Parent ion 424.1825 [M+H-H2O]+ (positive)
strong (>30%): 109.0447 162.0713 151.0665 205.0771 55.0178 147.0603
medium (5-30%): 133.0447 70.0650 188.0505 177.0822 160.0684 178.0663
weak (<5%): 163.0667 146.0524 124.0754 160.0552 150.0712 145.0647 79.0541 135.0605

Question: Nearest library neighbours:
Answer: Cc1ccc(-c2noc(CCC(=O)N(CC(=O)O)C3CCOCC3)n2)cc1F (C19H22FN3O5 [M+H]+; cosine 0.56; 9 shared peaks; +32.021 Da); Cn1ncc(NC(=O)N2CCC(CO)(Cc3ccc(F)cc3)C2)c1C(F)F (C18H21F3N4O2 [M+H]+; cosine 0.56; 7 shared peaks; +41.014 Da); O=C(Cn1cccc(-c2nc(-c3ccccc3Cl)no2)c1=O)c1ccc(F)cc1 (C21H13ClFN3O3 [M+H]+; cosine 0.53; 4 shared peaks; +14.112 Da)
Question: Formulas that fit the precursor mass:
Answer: C12H25F6N9S (0.0 ppm), C18H27N5O8 (-0.4 ppm), C24H25F2N3O3 (-1.4 ppm), C24H28ClF4N (+2.6 ppm); 75 CHNOPSFCl formulas within 5 ppm
Question: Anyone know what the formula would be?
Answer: C24H25F2N3O3
Question: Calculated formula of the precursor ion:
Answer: C24H24F2N3O2+
Question: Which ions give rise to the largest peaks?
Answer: 205.0771 C11H10FN2O+; 162.0713 C10H9FN+; 151.0665 C8H8FN2+; 147.0603 C10H8F+; 133.0447 C9H6F+; 109.0447 C7H6F+; 70.0650 C4H8N+; 55.0178 C3H3O+
Question: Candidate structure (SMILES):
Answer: Cc1cc(-c2noc(CCC(=O)N3CCCC3CC(O)c3ccc(F)cc3)n2)ccc1F
Question: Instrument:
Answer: Orbitrap ID-X
Question: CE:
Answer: NCE 60%
